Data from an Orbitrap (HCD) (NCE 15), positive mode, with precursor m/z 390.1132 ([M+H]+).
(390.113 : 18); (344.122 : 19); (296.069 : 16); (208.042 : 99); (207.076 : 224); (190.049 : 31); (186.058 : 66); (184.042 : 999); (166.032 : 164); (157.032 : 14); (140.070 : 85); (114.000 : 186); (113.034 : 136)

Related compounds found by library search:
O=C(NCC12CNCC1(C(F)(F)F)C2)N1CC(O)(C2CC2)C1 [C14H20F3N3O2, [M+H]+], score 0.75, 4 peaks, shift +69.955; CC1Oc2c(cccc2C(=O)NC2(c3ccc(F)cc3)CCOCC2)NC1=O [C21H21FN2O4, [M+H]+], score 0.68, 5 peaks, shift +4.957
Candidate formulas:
C15H17F6NO4 (-0.7 ppm), C18H19N3O5S (+3.6 ppm), C18H26Cl2NO2P (-4.9 ppm); 70 CHNOPSFCl formulas within 5 ppm
Neutral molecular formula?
C18H19N3O5S
Which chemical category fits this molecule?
Organoheterocyclic compounds > Lactams > Beta lactams
Record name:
Cefprozil
Putative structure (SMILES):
CC=CC1=C(C(=O)O)N2C(=O)C(NC(=O)C(N)c3ccc(O)cc3)C2SC1
